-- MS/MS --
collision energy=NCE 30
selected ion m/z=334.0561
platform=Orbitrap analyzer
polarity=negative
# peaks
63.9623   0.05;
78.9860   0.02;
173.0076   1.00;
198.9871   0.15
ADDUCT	[M-H]-
NEUTRAL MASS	335.0628
PRECURSOR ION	C16H13FNO4S-
FRAGMENTS	198.9871 C8H4FO3S-, 173.0076 C7H6FO2S-, 63.9623 O2S-
FORMULA	C16H14FNO4S
RDBE	10
GROUPS	amide, sulfone, ketone, benzene ring, aryl fluoride
SMILES	O=S(=O)(CC(=O)Nc1cccc(C(C)=O)c1)c1ccc(F)cc1
